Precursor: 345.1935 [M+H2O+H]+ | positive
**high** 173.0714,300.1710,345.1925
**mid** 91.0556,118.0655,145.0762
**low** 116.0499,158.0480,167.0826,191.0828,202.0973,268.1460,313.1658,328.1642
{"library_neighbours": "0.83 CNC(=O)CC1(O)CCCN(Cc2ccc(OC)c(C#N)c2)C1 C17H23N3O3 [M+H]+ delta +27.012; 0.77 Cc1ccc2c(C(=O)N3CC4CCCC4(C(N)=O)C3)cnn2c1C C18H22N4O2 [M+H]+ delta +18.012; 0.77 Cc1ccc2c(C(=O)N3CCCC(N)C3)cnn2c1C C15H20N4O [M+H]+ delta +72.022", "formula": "C18H22N4O2", "fragments": "313.1658 C17H21N4O2+; 300.1710 C17H22N3O2+; 268.1460 C16H18N3O+; 191.0828 C10H11N2O2+; 173.0714 C10H9N2O+; 145.0762 C9H9N2+; 118.0655 C8H8N+; 91.0556 C7H7+", "smiles": "N#Cc1cccc(CCNC(=O)N2CCCC2C(=O)NC2CC2)c1", "name": "N1-[2-(3-cyanophenyl)ethyl]-N2-cyclopropylpyrrolidine-1,2-dicarboxamide", "instrument": "Bruker timsTOF Pro 2", "collision_energy": "stepped 20/40/60 eV", "ccs": "182.1"}
